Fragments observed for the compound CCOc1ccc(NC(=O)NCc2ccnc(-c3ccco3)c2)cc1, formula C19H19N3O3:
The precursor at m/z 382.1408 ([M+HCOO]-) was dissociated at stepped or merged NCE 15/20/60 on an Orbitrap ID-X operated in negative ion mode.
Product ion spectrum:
strong (>30%): 199.052 [C11H7N2O2-] 336.136 44.998 107.037 [C6H5NO-]
medium (5-30%): 314.090 144.045 [C9H6NO-] 164.066 163.063 [C9H9NO2-] 136.077 [C8H10NO-]
